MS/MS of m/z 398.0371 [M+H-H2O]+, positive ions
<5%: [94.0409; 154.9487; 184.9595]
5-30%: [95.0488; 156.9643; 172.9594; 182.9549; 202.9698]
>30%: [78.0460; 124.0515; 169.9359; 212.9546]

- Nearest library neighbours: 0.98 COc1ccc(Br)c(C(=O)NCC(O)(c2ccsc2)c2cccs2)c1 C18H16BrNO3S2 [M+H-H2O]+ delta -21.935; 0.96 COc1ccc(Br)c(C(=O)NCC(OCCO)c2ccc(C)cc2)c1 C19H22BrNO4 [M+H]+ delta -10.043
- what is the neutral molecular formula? C20H18BrNO4
- Which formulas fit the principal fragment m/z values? 212.9546 C8H6BrO2+; 184.9595 C7H6BrO+; 172.9594 C6H6BrO+; 169.9359 C6H3BrO+; 156.9643 C6H6Br+; 78.0460 C6H6+
- Which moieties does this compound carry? amide; alcohol; methoxy; benzene ring; furan; aryl bromide
- Name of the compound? 2-bromo-N-{2-[4-(furan-2-yl)phenyl]-2-hydroxyethyl}-5-methoxybenzamide
- Report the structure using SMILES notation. COc1ccc(Br)c(C(=O)NCC(O)c2ccc(-c3ccco3)cc2)c1
- Which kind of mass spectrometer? Orbitrap ID-X
- Which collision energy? NCE 60
